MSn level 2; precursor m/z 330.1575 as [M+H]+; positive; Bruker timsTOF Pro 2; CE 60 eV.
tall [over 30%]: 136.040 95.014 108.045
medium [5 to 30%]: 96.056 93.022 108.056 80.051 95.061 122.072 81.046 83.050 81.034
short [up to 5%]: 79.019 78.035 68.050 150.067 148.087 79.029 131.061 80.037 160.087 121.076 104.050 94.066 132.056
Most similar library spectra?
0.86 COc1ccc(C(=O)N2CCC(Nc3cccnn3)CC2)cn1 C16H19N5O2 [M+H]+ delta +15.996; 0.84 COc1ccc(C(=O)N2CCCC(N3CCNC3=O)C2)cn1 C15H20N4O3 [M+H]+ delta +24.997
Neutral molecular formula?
C16H19N5O3
What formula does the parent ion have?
C16H20N5O3+
Interpreted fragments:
136.040 C7H6NO2+, 108.056 C5H6N3+, 108.045 C6H6NO+, 96.056 C4H6N3+, 95.014 C5H3O2+
Unsaturation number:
10
Which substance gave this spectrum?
6-methoxy-N-[(3S,4S)-3-[(pyrimidin-4-yl)amino]oxan-4-yl]pyridine-3-carboxamide
Enter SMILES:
COc1ccc(C(=O)NC2CCOCC2Nc2ccncn2)cn1
